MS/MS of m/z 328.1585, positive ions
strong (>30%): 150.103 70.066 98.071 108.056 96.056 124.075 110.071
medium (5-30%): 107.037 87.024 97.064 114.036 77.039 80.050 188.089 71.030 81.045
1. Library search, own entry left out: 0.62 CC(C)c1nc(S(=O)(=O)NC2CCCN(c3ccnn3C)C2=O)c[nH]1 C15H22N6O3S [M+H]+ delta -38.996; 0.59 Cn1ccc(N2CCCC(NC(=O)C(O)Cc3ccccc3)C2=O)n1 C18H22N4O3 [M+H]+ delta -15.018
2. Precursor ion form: [M+H]+
3. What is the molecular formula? C14H19F2N5O2
4. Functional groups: lactam; urea; pyrazole
5. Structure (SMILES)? Cn1ccc(N2CCCC(NC(=O)NC3CC(F)(F)C3)C2=O)n1
6. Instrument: Bruker timsTOF Pro 2
7. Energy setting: 60 eV
8. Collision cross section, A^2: 172.3
